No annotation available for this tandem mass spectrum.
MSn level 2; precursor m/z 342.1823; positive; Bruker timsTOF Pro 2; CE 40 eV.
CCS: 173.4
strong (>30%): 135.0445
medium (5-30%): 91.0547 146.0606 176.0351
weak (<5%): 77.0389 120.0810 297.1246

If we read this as [M+H]+, the neutral should be 342.1823 - 1.0073 = 341.1750 Da.
Against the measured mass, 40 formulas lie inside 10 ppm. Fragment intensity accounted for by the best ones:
C16H24FN3O4 -0.2 ppm, 100%
C12H23N9OS +1.2 ppm, 100%
C19H23N3O3 +3.2 ppm, 100%
Rather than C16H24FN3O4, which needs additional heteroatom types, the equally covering C19H23N3O3 is selected (+3.2 ppm, RDBE 10).
Main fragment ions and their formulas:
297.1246 C17H17N2O3+, loss of dimethylamine or ethylamine (C2H7N)
176.0351 C9H6NO3+, loss of C10H18N2
146.0606 C9H8NO+, loss of C10H16N2O2
135.0445 C8H7O2+, loss of C11H17N3O; methylenedioxybenzyl or methoxybenzoyl
120.0810 C8H10N+, loss of C11H14N2O3
91.0547 C7H7+, loss of C12H17N3O3; benzyl/tropylium
The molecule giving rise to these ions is CN(C)Cc1ccc(CNC(=O)NCc2ccc3c(c2)OCO3)cc1 (C19H23N3O3).
